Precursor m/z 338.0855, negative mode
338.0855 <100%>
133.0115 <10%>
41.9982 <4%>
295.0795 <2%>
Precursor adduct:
[M-H]-
Which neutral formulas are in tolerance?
C11H13N7O6 (+0.1 ppm), C19H17NO3S (-0.4 ppm), C16H18FNO4S (-3.8 ppm), C8H19F2N3O7S (+4.7 ppm); 37 CHNOPSFCl formulas within 5 ppm
Assigned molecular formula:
C19H17NO3S
What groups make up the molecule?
ester, amide, benzene ring, thiophene
Write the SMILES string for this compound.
CCCOC(=O)c1ccc(NC(=O)c2csc3ccccc23)cc1
Known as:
propyl 4-[(1-benzothien-3-ylcarbonyl)amino]benzoate
Instrument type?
Orbitrap ID-X
Collision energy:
20% (normalized)
